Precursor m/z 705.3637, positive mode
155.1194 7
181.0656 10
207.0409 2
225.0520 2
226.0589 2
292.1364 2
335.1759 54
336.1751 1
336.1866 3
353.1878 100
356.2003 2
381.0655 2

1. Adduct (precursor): [2M+H]+
2. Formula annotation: C21H24N2O3
3. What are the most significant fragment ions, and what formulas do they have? 353.1878 C21H25N2O3+, 335.1759 C21H23N2O2+, 181.0656 C13H9O+
4. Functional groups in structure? carboxylic acid; amide; tertiary amine; benzene ring; pyrrolidine
5. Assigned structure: CN(C)CC1CCN(C(=O)c2ccccc2-c2ccccc2C(=O)O)C1
6. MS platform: Bruker timsTOF Pro 2
7. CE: 20/40/60 eV combined
8. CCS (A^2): 245.3
